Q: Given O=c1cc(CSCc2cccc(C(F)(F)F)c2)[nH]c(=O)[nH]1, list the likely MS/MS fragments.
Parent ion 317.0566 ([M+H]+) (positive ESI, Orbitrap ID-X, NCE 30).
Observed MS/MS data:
{79.021, 123}, {87.019, 276}, {114.016, 105}, {136.055, 122}, {149.012, 121}, {159.041, 999}, {191.033, 891}, {205.012, 115}, {209.016, 108}, {217.012, 576}, {234.039, 118}, {277.045, 143}, {297.051, 270}, {317.058, 126}
